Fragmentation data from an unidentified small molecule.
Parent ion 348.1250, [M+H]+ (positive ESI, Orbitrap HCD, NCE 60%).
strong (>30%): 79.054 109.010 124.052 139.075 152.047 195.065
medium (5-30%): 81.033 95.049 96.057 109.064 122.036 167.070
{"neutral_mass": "347.1191", "precursor_ion": "C18H22NO4S+", "fragments": "195.065 C10H11O4+, 152.047 C8H8O3+, 139.075 C8H11O2+, 124.052 C7H8O2+, 109.010 C6H5S+", "formula": "C18H21NO4S", "rdbe": "9", "groups": "amide; methoxy; benzene ring; thiophene", "smiles": "COc1cc(C(=O)NCC2(c3cccs3)CC2)cc(OC)c1OC"}
